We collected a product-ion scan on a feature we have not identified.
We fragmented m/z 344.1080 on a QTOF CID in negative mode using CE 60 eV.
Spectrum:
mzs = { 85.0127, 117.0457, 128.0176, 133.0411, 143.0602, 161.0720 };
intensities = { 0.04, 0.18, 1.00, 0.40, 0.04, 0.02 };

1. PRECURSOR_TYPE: [M-H]-
2. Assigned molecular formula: C17H19N3O3S
3. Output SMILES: Cc1sc(=O)n(CCC(=O)N2CCC(=O)Nc3ccccc32)c1C
